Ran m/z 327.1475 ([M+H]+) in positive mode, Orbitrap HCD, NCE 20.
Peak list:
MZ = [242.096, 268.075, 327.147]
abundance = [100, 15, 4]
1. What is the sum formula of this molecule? C14H22N4O3S
2. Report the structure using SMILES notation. CC(C)NC(=O)NS(=O)(=O)c1cnccc1N1CCCCC1
